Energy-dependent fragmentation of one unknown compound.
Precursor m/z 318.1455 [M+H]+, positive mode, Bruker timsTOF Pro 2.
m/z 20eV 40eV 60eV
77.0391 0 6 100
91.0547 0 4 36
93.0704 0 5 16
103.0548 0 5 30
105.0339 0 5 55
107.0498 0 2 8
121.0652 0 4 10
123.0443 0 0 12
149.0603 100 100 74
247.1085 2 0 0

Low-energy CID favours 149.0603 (C9H9O2+), whereas high-energy CID favours 77.0391 (C6H5+).
Dominant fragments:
149.0603 C9H9O2+; 123.0443 C7H7O2+; 121.0652 C8H9O+; 105.0339 C7H5O+; 103.0548 C8H7+; 93.0704 C7H9+; 91.0547 C7H7+; 77.0391 C6H5+
Assigned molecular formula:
C16H19N3O4
Candidate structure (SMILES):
N(CC)(Cc1cccc2c1OCCO2)C(=O)Nc1cc(C)on1
